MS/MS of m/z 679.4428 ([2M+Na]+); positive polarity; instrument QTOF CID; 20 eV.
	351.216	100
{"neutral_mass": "328.2263", "formula": "C19H28N4O", "fragments": "351.216 C19H28N4NaO+"}
